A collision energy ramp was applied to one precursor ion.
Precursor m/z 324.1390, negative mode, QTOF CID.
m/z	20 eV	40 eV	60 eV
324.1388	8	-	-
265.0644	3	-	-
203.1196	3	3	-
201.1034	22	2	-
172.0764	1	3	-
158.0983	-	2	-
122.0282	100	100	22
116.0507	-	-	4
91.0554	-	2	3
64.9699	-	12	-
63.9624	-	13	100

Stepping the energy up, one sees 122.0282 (C3H8NO2S-) lose its lead to 63.9624 (O2S-).
adduct	[M-H]-
fragments	201.1034 C12H13N2O-; 122.0282 C3H8NO2S-; 64.9699 HO2S-; 63.9624 O2S-
formula	C15H23N3O3S
smiles	c1cccc(CC2C(=O)NCCCN2S(=O)(=O)NC(C)C)c1
